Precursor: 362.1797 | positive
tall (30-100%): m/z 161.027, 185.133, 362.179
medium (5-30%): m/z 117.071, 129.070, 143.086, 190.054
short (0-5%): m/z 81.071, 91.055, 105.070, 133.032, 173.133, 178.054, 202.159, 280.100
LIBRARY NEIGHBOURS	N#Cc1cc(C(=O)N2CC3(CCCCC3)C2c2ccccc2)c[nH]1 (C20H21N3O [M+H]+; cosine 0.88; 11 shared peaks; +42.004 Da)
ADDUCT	[M+H]+
CANDIDATE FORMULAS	C17H26ClF2N3O (-2.3 ppm), C18H24FN5S (-3.4 ppm), C20H27NO3S (+3.5 ppm), C15H28ClN5OS (+5.9 ppm), C17H29ClFN3S (-8.4 ppm); 52 CHNOPSFCl formulas within 10 ppm
FORMULA	C20H27NO3S
FRAGMENTS	190.054 C7H12NO3S+, 185.133 C14H17+, 161.027 C6H9O3S+
NAME	4-{1-phenyl-2-azaspiro[3.5]nonane-2-carbonyl}-1lambda6-thiane-1,1-dione
SMILES	O=C(C1CCS(=O)(=O)CC1)N1CC2(CCCCC2)C1c1ccccc1
INSTRUMENT	Bruker timsTOF Pro 2
COLLISION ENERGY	20 eV
CCS	186.9
